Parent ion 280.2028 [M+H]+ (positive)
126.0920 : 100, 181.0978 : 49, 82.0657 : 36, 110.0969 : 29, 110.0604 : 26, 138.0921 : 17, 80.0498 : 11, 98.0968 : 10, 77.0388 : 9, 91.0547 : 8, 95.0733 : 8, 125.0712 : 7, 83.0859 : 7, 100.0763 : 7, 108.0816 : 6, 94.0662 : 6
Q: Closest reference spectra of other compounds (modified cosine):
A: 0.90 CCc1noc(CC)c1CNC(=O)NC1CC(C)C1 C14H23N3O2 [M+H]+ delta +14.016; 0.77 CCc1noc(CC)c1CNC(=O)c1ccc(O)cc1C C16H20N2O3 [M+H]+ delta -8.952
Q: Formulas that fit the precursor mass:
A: C8H25N9S (+0.6 ppm), C12H26FN3O3 (-1.1 ppm), C13H30NO3P (-2.9 ppm), C15H25N3O2 (+3.0 ppm), C14H30ClNO2 (-3.5 ppm); 9 CHNOPSFCl formulas within 10 ppm
Q: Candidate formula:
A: C15H25N3O2
Q: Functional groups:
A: urea
Q: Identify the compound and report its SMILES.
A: C(NC(=O)NC1CCCC1C)c1c(CC)noc1CC
Q: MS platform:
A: Bruker timsTOF Pro 2
Q: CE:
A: 40 eV
Q: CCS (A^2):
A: 172.5
